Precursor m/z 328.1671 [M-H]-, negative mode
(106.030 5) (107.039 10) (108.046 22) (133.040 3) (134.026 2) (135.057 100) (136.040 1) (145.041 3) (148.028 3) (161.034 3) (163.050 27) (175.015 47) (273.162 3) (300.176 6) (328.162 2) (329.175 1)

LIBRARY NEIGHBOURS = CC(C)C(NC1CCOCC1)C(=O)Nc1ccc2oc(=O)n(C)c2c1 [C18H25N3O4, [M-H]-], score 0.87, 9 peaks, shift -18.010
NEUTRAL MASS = 329.1739
FORMULA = C18H23N3O3
SMILES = O=c1oc2ccc(NC(=O)C3CC4CCCC(C3)C4N)cc2n1C
INSTRUMENT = Bruker timsTOF Pro 2
COLLISION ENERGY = 60 eV
CCS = 184.8
